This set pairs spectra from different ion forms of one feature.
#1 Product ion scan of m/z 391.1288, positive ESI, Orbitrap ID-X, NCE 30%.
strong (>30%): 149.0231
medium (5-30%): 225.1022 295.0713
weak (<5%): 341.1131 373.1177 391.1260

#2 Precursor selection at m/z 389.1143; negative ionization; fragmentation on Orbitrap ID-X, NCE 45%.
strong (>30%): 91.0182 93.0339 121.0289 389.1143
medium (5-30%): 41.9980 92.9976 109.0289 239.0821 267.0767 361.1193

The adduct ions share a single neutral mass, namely 390.1215 from 391.1288 as [M+H]+, 390.1216 from 389.1143 as [M-H]-.
1. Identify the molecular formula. C22H18N2O5
2. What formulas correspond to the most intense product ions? from the [M+H]+ precursor, 373.1177 C22H17N2O4+; 295.0713 C16H11N2O4+; 225.1022 C14H13N2O+; 149.0231 C8H5O3+
3. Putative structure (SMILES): O=C(Nc1ccc2c(c1)N(C(=O)c1ccco1)CCC2)c1ccc2c(c1)OCO2
